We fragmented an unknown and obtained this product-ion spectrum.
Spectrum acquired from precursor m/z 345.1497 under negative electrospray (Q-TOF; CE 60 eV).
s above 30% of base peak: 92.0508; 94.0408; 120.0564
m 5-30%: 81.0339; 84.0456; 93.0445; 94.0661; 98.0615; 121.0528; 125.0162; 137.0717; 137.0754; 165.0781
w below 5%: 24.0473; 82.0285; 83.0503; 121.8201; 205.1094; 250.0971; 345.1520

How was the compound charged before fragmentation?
[M-H]-
Based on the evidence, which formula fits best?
C18H23ClN4O
Annotation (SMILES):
CC(C)(CNC(=O)C1CCc2[nH]nnc2C1)Cc1cccc(Cl)c1
